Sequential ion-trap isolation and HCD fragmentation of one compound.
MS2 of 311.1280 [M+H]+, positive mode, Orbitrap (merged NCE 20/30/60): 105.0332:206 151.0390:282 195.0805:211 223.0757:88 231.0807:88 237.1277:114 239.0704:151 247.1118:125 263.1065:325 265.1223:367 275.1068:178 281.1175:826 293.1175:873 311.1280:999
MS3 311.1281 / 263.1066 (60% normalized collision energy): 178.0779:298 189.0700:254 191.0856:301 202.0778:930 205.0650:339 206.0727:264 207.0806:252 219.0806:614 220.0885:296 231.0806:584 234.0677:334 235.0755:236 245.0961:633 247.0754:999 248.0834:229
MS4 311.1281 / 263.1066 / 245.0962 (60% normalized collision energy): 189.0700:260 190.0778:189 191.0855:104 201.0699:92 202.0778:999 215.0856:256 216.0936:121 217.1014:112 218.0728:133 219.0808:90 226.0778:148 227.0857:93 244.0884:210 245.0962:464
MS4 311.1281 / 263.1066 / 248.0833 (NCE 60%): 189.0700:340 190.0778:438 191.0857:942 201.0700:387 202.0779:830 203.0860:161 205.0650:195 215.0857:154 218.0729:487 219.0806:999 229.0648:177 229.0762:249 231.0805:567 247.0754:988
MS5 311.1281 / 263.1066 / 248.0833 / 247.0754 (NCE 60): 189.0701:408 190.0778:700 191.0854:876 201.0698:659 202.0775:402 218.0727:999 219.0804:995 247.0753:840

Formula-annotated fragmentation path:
C19H19O4+, minus CH4O2 gives C18H15O2+, minus H2O gives C18H13O+
C19H19O4+, minus CH4O2 gives C18H15O2+, minus CH3 gives C17H12O2+, minus H gives C17H11O2+
Question: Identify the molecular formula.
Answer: C19H18O4
Question: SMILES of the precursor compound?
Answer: CC1Cc2ccc3c(c2C(O)C1)C(=O)c1cccc(O)c1C3O
